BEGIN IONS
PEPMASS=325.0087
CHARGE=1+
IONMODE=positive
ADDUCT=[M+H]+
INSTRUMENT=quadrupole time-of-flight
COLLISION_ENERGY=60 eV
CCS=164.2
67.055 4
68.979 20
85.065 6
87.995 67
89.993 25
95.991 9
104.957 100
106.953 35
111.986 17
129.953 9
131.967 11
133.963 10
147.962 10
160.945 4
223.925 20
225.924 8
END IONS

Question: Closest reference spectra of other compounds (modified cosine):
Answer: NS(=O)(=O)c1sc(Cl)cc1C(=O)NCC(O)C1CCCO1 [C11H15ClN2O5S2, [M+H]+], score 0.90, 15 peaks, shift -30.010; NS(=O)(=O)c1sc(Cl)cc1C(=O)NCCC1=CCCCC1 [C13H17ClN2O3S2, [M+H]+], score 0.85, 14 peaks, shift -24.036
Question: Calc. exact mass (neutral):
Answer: 324.0005
Question: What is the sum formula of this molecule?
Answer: C10H13ClN2O4S2
Question: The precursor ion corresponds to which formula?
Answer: C10H14ClN2O4S2+
Question: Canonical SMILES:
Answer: c1(Cl)cc(C(=O)NCC2CCCO2)c(S(N)(=O)=O)s1
Question: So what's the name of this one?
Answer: 5-chloro-N-[(oxolan-2-yl)methyl]-2-sulfamoylthiophene-3-carboxamide
